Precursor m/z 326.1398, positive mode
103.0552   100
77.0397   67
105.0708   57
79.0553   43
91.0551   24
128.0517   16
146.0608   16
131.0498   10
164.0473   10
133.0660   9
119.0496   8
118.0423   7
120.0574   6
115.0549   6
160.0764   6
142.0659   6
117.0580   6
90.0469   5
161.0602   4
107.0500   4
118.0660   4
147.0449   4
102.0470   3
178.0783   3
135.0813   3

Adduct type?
[M+H]+
Which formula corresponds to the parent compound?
C19H19NO4
Annotate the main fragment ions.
105.0708 C8H9+, 103.0552 C8H7+, 91.0551 C7H7+, 79.0553 C6H7+, 77.0397 C6H5+
Compound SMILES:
COc1cc(C(=O)O)ccc1CCNC(=O)C1Cc2ccccc21
MS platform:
Bruker timsTOF Pro 2
CE:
60 eV
Collision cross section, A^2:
179.1
